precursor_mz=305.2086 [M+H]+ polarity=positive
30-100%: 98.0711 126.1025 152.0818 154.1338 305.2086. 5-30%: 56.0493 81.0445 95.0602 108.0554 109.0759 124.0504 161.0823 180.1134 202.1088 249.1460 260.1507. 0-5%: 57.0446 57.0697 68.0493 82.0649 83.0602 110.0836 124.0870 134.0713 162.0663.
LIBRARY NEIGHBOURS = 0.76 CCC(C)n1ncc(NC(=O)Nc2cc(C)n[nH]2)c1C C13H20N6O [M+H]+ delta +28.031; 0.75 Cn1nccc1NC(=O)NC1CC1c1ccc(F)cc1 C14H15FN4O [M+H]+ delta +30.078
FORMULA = C15H24N6O
PRECURSOR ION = C15H25N6O+
FRAGMENTS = 260.1507 C13H18N5O+; 180.1134 C9H14N3O+; 154.1338 C8H16N3+; 152.0818 C7H10N3O+; 126.1025 C6H12N3+; 124.0504 C5H6N3O+; 109.0759 C6H9N2+; 98.0711 C4H8N3+
RDBE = 7
GROUPS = urea, pyrazole
SMILES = CCC(C)n1nc(NC(=O)Nc2c(C)nn(C)c2C)cc1C
INSTRUMENT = Orbitrap ID-X
COLLISION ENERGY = NCE 20/30/60 merged
